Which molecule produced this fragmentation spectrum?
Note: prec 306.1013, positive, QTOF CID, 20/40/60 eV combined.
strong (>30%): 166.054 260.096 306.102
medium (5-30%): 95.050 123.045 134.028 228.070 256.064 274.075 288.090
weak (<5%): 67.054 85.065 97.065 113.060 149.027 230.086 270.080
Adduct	[M+H]+
Formula	C12H19NO6S
Name	1-[(4-methoxy-1,1-dioxo-1lambda6-thiolan-3-yl)carbamoyl]-2,2-dimethylcyclopropane-1-carboxylic acid
Smiles	N(C(=O)C1(C(=O)O)CC1(C)C)C1CS(=O)(=O)CC1OC
